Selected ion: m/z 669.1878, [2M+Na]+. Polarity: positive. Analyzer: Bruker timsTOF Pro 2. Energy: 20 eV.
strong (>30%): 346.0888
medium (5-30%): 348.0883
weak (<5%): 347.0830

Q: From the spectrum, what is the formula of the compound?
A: C16H18FNO3S
Q: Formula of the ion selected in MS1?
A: C32H36F2N2NaO6S2+
